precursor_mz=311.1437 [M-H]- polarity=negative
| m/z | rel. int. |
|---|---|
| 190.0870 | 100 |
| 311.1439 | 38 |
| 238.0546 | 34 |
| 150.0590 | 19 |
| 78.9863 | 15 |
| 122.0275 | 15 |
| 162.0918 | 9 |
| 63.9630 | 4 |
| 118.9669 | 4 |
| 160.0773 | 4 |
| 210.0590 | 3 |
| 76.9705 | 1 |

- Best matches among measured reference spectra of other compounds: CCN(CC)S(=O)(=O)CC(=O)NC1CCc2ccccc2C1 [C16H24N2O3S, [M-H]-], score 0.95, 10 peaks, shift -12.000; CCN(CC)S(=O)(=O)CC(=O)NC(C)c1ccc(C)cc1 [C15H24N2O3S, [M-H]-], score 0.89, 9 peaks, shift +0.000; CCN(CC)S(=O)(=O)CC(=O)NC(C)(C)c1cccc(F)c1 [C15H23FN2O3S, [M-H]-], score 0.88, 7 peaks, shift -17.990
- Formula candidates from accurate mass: C15H24N2O3S (+0.7 ppm), C12H25FN2O4S (-3.0 ppm), C10H25ClN6OS (+3.4 ppm), C11H23F2N4O2P (-5.4 ppm); 35 CHNOPSFCl formulas within 10 ppm
- Empirical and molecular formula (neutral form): C15H24N2O3S
- Losses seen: C4H11N (diethylamine) to 238.0546
- Functional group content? amide; sulfonamide; benzene ring
- What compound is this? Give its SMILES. CCN(CC)S(=O)(=O)CC(=O)NCCCc1ccccc1
- Instrument: Bruker timsTOF Pro 2
- Collision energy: 20/40/60 eV combined
- Collision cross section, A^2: 177.6
